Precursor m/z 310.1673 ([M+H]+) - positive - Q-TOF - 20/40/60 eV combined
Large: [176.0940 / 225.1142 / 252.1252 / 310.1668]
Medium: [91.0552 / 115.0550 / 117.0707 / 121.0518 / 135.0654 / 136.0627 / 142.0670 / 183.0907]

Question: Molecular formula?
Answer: C17H19N5O
Question: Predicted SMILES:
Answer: Cc1ccccc1C1CN(c2nccn3cnnc23)C(C)CO1
